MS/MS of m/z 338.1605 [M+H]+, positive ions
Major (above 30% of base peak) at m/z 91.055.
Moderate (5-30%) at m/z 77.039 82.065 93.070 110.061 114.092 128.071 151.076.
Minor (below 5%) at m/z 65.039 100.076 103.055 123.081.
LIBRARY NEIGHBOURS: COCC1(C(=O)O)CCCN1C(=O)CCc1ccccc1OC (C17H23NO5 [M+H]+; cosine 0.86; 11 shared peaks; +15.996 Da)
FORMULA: C17H23NO6
SMILES: COCC1(C(=O)O)CCCN1C(=O)Cc1c(OC)cccc1OC
INSTRUMENT: Bruker timsTOF Pro 2
COLLISION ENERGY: 60 eV
CCS: 172.0
